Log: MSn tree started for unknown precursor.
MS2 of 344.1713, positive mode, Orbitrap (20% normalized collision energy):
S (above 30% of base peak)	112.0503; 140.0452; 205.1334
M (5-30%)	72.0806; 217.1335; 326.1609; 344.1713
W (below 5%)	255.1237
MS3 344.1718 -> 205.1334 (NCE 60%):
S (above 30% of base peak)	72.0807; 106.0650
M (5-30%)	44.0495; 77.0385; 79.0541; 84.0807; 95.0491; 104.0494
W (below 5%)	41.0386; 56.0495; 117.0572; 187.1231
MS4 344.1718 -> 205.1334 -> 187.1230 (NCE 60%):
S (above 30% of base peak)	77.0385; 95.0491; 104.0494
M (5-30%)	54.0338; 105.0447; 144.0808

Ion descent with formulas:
C17H22N5O3+ -(C5H5N3O2)-> C12H17N2O+ -(H2O)-> C12H15N2+
1. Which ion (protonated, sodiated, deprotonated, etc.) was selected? [M+H]+
2. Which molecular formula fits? C17H21N5O3
3. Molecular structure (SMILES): CCN(C(=O)Cn1ncn(C)c1=O)C1CCN(c2ccccc2)C1=O
